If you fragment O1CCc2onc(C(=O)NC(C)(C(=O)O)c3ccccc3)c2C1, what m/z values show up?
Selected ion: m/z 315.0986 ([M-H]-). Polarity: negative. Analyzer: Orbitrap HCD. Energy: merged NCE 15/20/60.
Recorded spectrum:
strong (>30%): 241.098 [C14H13N2O2-]
medium (5-30%): 41.998 [CNO-] 69.034 118.066 [C8H8N-] 146.061 [C9H8NO-] 183.056 [C11H7N2O-] 198.092 226.074 [C13H10N2O2-] 238.074 [C14H10N2O2-] 253.098 [C15H13N2O2-] 256.085 [C14H12N2O3-] 271.108 [C15H15N2O3-]
weak (<5%): 122.024 [C6H4NO2-] 171.056 199.087 [C12H11N2O-] 254.082 [C15H12NO3-]
